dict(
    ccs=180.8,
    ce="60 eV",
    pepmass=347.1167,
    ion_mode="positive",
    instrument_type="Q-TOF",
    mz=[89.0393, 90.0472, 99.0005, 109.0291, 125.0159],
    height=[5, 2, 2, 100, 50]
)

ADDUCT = [M+H]+
FRAGMENTS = 125.0159 C7H6Cl+, 109.0291 C6H5O2+, 89.0393 C7H5+
DIAGNOSTIC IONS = 125.0159 = chlorobenzyl
FORMULA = C18H19ClN2O3
SMILES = Cc1occc1C(=O)N1CCN(C(=O)Cc2ccccc2Cl)CC1
